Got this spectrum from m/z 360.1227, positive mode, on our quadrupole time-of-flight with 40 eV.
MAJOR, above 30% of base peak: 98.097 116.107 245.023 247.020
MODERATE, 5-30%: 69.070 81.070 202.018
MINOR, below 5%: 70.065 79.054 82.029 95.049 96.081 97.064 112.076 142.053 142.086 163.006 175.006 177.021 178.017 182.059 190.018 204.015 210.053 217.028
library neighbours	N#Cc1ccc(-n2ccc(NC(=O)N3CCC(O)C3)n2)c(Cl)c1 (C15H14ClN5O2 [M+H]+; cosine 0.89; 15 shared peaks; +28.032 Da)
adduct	[M+H]+
formula	C17H18ClN5O2
fragments	245.023 C11H6ClN4O+, 116.107 C6H14NO+, 98.097 C6H12N+, 81.070 C6H9+, 69.070 C5H9+
smiles	c1(Cl)cc(C#N)ccc1-n1ccc(NC(=O)N2CC(C)C(CO)C2)n1
